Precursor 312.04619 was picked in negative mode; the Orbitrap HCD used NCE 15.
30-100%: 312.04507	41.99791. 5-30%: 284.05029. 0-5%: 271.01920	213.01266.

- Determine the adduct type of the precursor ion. [M-H]-
- Monoisotopic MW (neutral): 313.0537
- Which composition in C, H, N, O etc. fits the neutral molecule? C12H9F6NO2
- Annotate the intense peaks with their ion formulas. 284.05029 C11H8F6NO-, 41.99791 CNO-
- Which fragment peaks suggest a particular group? 41.99791 = cyanate
- RDB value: 6
- Canonical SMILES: CC1NC(=O)OC1c1cc(C(F)(F)F)cc(C(F)(F)F)c1
